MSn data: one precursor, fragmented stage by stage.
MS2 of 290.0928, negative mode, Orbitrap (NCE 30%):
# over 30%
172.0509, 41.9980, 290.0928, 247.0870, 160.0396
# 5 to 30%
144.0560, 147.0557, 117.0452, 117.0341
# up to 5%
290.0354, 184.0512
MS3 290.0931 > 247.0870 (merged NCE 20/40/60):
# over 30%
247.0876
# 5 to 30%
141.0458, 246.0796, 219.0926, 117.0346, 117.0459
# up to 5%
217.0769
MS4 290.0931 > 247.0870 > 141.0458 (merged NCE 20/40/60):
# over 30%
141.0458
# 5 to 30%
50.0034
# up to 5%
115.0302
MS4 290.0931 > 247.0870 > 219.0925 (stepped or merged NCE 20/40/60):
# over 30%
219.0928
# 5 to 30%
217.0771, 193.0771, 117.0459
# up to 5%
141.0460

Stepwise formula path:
C17H12N3O2- -(CHNO)-> C16H11N2O- -(CO)-> C15H11N2-
The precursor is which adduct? [M-H]-
Anyone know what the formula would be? C17H13N3O2
Connectivity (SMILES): C(NC(=O)c1coc2ccccc12)c1nc2ccccc2[nH]1
